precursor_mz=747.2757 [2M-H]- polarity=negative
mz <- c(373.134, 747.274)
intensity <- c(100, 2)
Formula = C18H22N4O3S
Fragments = 373.134 C18H21N4O3S-
Rdbe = 10
Instrument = Bruker timsTOF Pro 2
Collision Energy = 20 eV
Ccs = 263.3
